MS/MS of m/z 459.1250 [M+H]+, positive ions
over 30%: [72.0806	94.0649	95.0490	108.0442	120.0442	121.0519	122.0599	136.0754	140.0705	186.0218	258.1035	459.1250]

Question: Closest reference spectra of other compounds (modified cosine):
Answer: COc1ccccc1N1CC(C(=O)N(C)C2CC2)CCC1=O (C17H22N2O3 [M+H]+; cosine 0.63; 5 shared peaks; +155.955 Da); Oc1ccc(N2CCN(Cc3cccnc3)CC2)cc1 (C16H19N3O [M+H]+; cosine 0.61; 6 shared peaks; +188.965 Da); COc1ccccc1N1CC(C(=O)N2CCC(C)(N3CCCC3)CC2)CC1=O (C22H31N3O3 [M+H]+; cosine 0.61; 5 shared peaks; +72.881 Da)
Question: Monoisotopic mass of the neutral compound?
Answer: 458.1181
Question: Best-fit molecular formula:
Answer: C19H26N2O7S2
Question: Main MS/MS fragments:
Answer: 258.1035 C11H18N2O3S+, 186.0218 C7H8NO3S+, 122.0599 C7H8NO+, 121.0519 C7H7NO+, 120.0442 C7H6NO+, 95.0490 C6H7O+, 94.0649 C6H8N+, 72.0806 C4H10N+
Question: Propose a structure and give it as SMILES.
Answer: CCN(CC)S(=O)(=O)c1ccc(OC)c(NS(=O)(=O)c2cc(OC)ccc2OC)c1
Question: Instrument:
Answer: Orbitrap ID-X, MSn scans merged into one pseudo-MS2
Question: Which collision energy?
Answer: merged NCE 15/20/40/60
